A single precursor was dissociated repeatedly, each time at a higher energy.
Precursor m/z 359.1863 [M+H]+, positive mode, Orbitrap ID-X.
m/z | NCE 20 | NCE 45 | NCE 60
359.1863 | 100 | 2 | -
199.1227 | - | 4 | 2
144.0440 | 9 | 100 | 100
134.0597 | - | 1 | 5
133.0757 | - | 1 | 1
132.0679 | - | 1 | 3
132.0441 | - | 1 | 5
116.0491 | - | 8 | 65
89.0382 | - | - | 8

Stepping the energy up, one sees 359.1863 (C22H23N4O+) lose its lead to 144.0440 (C9H6NO+).
Formula: C22H22N4O
Smiles: Cc1cc(C#N)ccc1C(=O)N1CCC(Cc2nc3ccccc3[nH]2)CC1
